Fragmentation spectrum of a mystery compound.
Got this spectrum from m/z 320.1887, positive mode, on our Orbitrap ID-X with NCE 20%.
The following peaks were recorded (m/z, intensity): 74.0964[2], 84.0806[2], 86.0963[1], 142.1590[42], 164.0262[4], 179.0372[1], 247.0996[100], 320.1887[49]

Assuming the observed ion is [M+H]+, M is 320.1887 - 1.0073 = 319.1814 Da.
There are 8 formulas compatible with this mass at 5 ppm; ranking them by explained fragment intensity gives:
C18H26ClN3 -0.3 ppm, 100%
C13H23F2N5O2 -1.7 ppm, 100%
C15H29NO4S -1.0 ppm, 97%
C8H24ClF2N9 +0.9 ppm, 68%
C16H22FN5O +1.8 ppm, 31%
Equal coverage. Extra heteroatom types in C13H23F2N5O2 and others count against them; C18H26ClN3 stands (-0.3 ppm, RDBE 7).
Going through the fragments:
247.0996 C14H16ClN2+, loss of diethylamine (C4H11N)
164.0262 C9H7ClN+, loss of C9H20N2
142.1590 C9H20N+, loss of C9H7ClN2
Parts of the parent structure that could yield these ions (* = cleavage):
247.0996 *CCCC(C)Nc1ccnc2cc(Cl)ccc12
164.0262 *c1ccnc2cc(Cl)ccc12
142.1590 *C(C)CCCN(CC)CC
Matched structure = Chloroquine, C18H26ClN3, CCN(CC)CCCC(C)Nc1ccnc2cc(Cl)ccc12
Assigned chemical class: Quinolines and derivatives / Aminoquinolines and derivatives
